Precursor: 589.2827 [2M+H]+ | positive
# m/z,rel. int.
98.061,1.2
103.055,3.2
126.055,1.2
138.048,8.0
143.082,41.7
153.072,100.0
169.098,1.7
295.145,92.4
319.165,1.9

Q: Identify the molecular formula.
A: C15H19FN2O3
Q: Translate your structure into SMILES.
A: COc1ccc(F)cc1C(C)NC(=O)C1CC(=O)N(C)C1
Q: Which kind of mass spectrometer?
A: Bruker timsTOF Pro 2
Q: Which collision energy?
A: 20/40/60 eV combined
Q: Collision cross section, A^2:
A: 228.1
